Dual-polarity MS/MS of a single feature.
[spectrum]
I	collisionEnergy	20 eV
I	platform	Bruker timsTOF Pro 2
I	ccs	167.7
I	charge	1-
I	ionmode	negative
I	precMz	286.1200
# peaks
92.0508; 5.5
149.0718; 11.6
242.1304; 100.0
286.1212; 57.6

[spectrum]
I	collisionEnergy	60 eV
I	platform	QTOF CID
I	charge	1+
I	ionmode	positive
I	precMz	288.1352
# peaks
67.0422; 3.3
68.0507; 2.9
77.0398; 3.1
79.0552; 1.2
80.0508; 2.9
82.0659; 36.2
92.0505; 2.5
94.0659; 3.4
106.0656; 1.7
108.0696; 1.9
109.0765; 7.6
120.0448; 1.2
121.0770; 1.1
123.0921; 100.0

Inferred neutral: 287.1273 from 286.1200 as [M-H]-; 287.1279 from 288.1352 as [M+H]+
FORMULA: C15H17N3O3
FRAGMENTS: from the [M-H]- precursor, 242.1304 C14H16N3O-, 149.0718 C8H9N2O-, 92.0508 C6H6N-
SMILES: Cc1nn(C)c(C)c1CC(=O)Nc1ccc(C(=O)O)cc1
